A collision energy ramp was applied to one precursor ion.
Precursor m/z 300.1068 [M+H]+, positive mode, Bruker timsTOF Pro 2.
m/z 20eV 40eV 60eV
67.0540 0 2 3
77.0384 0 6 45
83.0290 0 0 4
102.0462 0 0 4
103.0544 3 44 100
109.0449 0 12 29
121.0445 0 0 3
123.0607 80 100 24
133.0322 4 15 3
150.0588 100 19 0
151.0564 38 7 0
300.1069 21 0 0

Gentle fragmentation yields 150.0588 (C5H12NO2S+) as the main ion, while stronger fragmentation makes 103.0544 (C8H7+) the main ion.
{"fragments": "151.0564 C9H8FO+, 150.0588 C5H12NO2S+, 133.0322 C5H9O2S+, 123.0607 C8H8F+, 109.0449 C7H6F+, 103.0544 C8H7+, 77.0384 C6H5+", "formula": "C14H18FNO3S", "smiles": "O=C(CCc1cccc(F)c1)NC1CCCS(=O)(=O)C1", "name": "N-(1,1-dioxo-1lambda6-thian-3-yl)-3-(3-fluorophenyl)propanamide"}
